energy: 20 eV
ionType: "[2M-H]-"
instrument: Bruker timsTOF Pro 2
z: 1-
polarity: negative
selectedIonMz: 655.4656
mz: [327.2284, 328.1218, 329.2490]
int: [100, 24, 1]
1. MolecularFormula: C17H32N2O4
2. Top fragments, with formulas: 327.2284 C17H31N2O4-
